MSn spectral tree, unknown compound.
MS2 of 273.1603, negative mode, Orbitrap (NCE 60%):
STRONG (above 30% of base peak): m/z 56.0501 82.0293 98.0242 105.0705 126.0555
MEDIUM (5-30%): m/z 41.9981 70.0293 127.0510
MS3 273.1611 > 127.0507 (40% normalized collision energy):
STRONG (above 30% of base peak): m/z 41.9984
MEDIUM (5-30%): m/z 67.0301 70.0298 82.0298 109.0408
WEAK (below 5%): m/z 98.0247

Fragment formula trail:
C16H21N2O2- -(C11H14)-> C5H7N2O2-
1. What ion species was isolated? [M-H]-
2. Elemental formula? C16H22N2O2
3. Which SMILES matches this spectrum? Cc1ccccc1CC(C)(C)NC(=O)C1CCC(=O)N1
